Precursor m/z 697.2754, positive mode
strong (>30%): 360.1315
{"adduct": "[2M+Na]+", "neutral_mass": "337.1426", "formula": "C19H19N3O3", "fragments": "360.1315 C19H19N3NaO3+", "instrument": "Bruker timsTOF Pro 2", "collision_energy": "20/40/60 eV combined", "ccs": "261.5"}
